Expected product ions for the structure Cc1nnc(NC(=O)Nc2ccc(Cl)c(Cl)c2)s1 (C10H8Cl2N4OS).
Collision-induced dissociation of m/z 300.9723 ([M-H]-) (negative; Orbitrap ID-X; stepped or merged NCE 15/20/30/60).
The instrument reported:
41.0140 3 CHN2-
57.9751 15
72.9860 14
114.0125 100 C3H4N3S-
159.9719 5 C6H4Cl2N-
300.9723 11 C10H7Cl2N4OS-
